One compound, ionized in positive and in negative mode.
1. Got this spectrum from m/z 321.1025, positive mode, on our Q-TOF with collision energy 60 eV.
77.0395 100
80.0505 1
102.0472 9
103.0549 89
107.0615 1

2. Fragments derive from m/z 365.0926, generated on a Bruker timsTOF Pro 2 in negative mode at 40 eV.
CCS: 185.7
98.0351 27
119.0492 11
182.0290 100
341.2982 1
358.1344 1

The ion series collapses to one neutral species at 320.0952 from 321.1025 as [M+H]+, 320.0944 from 365.0926 as [M+HCOO]-.
FORMULA: C14H16N4O3S
FRAGMENTS: from the [M+H]+ precursor, 103.0549 C8H7+; 102.0472 C8H6+; 77.0395 C6H5+
NAME: {1-[1-(4-ethenylbenzenesulfonyl)azetidin-3-yl]-1H-1,2,3-triazol-4-yl}methanol
SMILES: C=Cc1ccc(S(=O)(=O)N2CC(n3cc(CO)nn3)C2)cc1
